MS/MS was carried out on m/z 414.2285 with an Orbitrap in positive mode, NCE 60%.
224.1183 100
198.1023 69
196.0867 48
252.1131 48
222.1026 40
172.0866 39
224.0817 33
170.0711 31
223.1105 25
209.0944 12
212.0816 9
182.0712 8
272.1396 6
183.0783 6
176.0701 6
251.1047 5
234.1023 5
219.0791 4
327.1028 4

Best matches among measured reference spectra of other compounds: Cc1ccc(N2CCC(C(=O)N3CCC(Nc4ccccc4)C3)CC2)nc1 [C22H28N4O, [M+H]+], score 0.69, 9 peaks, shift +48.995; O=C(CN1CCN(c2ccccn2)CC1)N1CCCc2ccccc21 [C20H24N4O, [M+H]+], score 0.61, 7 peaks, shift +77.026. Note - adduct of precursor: [M+H]+. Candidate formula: C25H27N5O. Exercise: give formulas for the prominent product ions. 252.1131 C15H14N3O+; 224.1183 C14H14N3+; 222.1026 C14H12N3+; 198.1023 C12H12N3+; 196.0867 C12H10N3+. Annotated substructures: amide; aniline nitrogen; benzene ring; piperazine; pyrrolidine. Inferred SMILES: O=C(c1cccc(-c2nccnc2N2CCCC2)c1)N1CCN(c2ccccc2)CC1. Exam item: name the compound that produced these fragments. 2-[3-(4-PHENYLPIPERAZINE-1-CARBONYL)PHENYL]-3-(PYRROLIDIN-1-YL)PYRAZINE.
